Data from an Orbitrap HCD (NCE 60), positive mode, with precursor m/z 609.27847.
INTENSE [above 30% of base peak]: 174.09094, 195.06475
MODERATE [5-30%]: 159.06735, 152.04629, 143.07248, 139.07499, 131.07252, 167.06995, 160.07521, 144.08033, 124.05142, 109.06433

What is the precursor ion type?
[M+H]+
Determine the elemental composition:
C33H40N2O9
Determine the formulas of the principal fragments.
195.06475 C10H11O4+, 174.09094 C11H12NO+, 159.06735 C10H9NO+
What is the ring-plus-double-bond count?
15
Which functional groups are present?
ester, methoxy, tertiary amine, benzene ring, indole, piperidine
Assigned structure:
COC(=O)C1C2CC3c4[nH]c5cc(OC)ccc5c4CCN3CC2CC(OC(=O)c2cc(OC)c(OC)c(OC)c2)C1OC
Chemical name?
reserpine
Occurs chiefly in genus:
Rauvolfia
